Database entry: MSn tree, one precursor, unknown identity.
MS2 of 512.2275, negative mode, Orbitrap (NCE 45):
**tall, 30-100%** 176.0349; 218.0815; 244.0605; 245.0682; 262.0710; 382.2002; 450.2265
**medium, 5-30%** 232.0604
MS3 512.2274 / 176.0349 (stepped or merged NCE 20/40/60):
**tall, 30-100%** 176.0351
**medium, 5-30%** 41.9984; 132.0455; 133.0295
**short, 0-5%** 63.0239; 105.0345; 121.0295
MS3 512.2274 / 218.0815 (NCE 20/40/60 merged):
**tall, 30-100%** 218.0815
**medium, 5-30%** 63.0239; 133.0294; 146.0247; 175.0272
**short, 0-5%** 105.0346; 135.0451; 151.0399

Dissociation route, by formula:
C28H34NO8-, minus C16H22O5 gives C12H12NO3-
Q: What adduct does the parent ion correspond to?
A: [M-H]-
Q: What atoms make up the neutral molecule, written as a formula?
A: C28H35NO8
Q: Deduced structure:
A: C(CC=C(C)C)C1(C)Oc2cc3c(c4c2C2C(O4)C(C)(O)CCC21)CN(C(CCC(=O)O)C(=O)O)C3=O
